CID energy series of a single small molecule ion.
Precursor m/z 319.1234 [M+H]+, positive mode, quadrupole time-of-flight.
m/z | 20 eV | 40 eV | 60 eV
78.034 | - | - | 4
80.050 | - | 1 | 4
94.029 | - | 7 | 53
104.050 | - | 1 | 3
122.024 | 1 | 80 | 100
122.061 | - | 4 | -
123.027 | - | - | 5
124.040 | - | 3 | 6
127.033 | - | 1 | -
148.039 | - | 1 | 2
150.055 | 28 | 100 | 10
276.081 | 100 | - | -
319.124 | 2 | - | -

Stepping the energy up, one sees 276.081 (C13H14N3O2S+) lose its lead to 122.024 (C6H4NO2+).
Fragments	276.081 C13H14N3O2S+, 150.055 C8H8NO2+, 122.024 C6H4NO2+, 94.029 C5H4NO+
Formula	C15H18N4O2S
Smiles	CCOc1ncccc1C(=O)Nc1nc2c(s1)CN(C)CC2
Name	2-ethoxy-N-{5-methyl-4H,5H,6H,7H-[1,3]thiazolo[5,4-c]pyridin-2-yl}pyridine-3-carboxamide
